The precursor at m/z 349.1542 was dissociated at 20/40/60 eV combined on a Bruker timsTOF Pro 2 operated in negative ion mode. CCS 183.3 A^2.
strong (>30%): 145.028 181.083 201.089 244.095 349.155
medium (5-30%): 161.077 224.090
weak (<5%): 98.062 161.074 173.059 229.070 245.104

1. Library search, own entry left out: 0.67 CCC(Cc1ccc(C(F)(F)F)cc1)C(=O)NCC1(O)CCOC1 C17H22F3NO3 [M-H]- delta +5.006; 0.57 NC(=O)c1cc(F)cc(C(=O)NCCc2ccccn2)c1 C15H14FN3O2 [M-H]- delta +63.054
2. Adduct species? [M-H]-
3. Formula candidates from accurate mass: C19H21F3N2O (+2.5 ppm), C16H22N4O5 (+7.0 ppm), C16H30O4S2 (+8.4 ppm); 54 CHNOPSFCl formulas within 10 ppm
4. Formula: C19H21F3N2O
5. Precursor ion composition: C19H20F3N2O-
6. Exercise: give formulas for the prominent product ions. 244.095 C12H13F3NO-, 224.090 C12H12F2NO-, 161.074 C9H9N2O-, 145.028 C7H4F3-
7. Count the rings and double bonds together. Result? 9
8. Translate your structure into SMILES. CC(NC(=O)C(C)C(N)c1ccccc1)c1cccc(C(F)(F)F)c1
